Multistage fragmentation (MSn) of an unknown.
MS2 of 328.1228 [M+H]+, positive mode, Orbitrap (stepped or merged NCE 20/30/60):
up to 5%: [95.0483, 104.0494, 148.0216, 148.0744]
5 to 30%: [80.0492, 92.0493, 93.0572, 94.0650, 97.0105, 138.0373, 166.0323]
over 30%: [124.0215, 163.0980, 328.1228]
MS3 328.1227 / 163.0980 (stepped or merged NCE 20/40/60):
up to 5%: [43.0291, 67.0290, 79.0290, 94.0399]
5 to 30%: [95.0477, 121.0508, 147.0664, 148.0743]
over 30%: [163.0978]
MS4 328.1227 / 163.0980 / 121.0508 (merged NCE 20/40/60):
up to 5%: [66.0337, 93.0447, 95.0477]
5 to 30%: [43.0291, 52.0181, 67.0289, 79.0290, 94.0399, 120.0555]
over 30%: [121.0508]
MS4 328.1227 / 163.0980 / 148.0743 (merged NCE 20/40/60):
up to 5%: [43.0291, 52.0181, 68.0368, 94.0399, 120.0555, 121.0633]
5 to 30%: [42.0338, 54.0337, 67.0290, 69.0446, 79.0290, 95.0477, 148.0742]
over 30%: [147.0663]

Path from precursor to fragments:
C16H18N5OS+, minus C8H7NOS gives C8H11N4+, minus C3H6 gives C5H5N4+
C16H18N5OS+, minus C8H7NOS gives C8H11N4+, minus CH3 gives C7H8N4+
Neutral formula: C16H17N5OS. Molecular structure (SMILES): c12ccc(SCC(=O)Nc3ccccc3)nn1c(C(C)C)nn2.
